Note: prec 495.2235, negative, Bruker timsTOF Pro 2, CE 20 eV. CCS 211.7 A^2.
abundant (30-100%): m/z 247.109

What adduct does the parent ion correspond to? [2M-H]-. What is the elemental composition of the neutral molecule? C13H16N2O3. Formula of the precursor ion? C26H31N4O6-.
